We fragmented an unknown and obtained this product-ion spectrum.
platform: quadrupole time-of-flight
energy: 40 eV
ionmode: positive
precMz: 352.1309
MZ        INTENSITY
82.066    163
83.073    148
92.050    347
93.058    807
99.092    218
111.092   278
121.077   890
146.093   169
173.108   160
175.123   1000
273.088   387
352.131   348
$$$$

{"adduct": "[M+H]+", "neutral_mass": "351.1228", "formula": "C14H20F3N3O2S", "groups": "tertiary amine; sulfonamide; pyridine; piperidine; trifluoromethyl", "smiles": "C(c1ccccn1)N1CCC(NS(=O)(=O)C(C)C(F)(F)F)CC1"}
